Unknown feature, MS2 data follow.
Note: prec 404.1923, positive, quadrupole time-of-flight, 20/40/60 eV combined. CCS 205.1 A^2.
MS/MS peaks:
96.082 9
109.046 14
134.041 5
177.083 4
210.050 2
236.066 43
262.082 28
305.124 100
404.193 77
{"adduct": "[M+H]+", "formula": "C20H26FN5OS", "smiles": "CC(C(=O)N1CCCC1)N1CCN(c2nnc(Cc3ccc(F)cc3)s2)CC1"}
